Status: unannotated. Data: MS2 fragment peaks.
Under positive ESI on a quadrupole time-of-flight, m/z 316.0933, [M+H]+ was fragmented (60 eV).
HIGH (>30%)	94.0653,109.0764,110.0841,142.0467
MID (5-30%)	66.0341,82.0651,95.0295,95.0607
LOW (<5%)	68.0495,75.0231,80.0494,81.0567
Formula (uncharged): C13H15F2N3O2S. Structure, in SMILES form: Cc1nn(C)c(C)c1S(=O)(=O)N(C)c1cc(F)ccc1F.
